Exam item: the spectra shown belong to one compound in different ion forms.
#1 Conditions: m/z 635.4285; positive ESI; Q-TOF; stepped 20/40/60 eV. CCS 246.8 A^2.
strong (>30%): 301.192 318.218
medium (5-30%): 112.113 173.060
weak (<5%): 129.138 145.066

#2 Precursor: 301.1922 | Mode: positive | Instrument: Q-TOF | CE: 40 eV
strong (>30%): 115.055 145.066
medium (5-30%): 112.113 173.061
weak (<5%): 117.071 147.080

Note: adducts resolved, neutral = 317.2106 from 635.4285 as [2M+H]+, 317.2115 from 301.1922 as [M+H-NH3]+.
{"formula": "C18H27N3O2", "fragments": "from the [2M+H]+ precursor, 318.218 C18H28N3O2+, 301.192 C18H25N2O2+, 173.060 C11H9O2+, 112.113 C7H14N+", "smiles": "COc1cccc2c1CCC2(N)C(=O)NCCC1CCNCC1"}
